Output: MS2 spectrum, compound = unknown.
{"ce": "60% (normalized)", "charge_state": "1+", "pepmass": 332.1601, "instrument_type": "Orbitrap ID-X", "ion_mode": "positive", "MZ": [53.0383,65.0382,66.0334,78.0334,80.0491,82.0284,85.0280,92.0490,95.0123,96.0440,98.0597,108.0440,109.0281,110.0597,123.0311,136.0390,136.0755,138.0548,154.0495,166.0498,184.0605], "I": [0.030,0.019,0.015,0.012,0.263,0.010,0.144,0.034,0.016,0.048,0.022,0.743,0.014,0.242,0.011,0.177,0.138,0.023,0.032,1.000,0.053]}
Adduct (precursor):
[M+H]+
Which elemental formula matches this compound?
C17H21N3O4
Resolved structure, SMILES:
CCOc1ncccc1CN(C)C(=O)c1ccc(OC)nc1OC
